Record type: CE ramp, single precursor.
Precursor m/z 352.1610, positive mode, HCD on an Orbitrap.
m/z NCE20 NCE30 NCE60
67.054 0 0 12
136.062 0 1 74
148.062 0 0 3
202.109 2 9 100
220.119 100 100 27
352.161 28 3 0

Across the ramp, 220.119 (C10H14N5O+) is the base peak at the low end and 202.109 (C10H12N5+) at the high end.
Give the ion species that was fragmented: [M+H]+
Give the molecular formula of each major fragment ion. 220.119 C10H14N5O+; 202.109 C10H12N5+; 136.062 C5H6N5+; 67.054 C5H7+
Formula: C15H21N5O5
What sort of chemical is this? Purine nucleosides
Propose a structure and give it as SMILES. OCC1OC(n2cnc3c(NC4CCCC4O)ncnc32)C(O)C1O
Name: N-2-Hydroxycyclopentyladenosine
